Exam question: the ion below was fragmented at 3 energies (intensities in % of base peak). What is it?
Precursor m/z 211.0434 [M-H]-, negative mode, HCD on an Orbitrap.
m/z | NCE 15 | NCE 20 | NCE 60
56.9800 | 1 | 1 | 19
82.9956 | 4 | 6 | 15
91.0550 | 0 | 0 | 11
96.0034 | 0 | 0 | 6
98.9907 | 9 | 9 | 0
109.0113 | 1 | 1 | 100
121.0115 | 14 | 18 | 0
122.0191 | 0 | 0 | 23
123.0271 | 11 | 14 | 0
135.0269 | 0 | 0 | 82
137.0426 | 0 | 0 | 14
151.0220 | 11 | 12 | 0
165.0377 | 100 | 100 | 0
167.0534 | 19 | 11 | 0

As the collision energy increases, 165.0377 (C9H9OS-) gives way to 109.0113 (C6H5S-) as the dominant ion.
- Key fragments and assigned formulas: 167.0534 C9H11OS-; 165.0377 C9H9OS-; 151.0220 C8H7OS-; 137.0426 C8H9S-; 135.0269 C8H7S-; 123.0271 C7H7S-; 122.0191 C7H6S-; 121.0115 C7H5S-
- Molecular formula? C10H12O3S
- Enter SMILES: O=C(O)C1(c2cccs2)CCOCC1
